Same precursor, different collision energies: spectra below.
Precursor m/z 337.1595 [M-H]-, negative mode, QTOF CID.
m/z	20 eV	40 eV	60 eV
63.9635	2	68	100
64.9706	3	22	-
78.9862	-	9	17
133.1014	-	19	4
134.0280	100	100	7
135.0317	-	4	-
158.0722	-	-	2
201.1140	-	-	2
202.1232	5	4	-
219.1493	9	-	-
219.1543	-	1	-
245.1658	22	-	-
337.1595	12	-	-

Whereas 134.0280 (C4H8NO2S-) is the most intense fragment under gentle conditions, 63.9635 (O2S-) prevails under harsh ones.
1. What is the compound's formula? C17H26N2O3S
2. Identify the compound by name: N-[1-(4-tert-butylphenyl)ethyl]-1,1-dioxo-1lambda6-thiomorpholine-4-carboxamide
3. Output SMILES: CC(NC(=O)N1CCS(=O)(=O)CC1)c1ccc(C(C)(C)C)cc1
